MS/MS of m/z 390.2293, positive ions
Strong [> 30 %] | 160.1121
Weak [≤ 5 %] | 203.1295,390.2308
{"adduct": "[M+H]+", "formula": "C23H27N5O", "fragments": "203.1295 C11H15N4+; 160.1121 C11H14N+", "instrument": "Orbitrap ID-X", "collision_energy": "30% (normalized)"}
